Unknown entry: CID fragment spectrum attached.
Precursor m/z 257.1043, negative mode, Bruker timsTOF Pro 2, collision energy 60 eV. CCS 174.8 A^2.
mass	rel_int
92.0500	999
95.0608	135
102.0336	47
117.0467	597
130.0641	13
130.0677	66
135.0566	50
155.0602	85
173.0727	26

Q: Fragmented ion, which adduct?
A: [M-H]-
Q: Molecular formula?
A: C13H14N4O2
Q: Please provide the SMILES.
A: Cc1[nH]nc(C(=O)Nc2ccc(C(N)=O)cc2)c1C
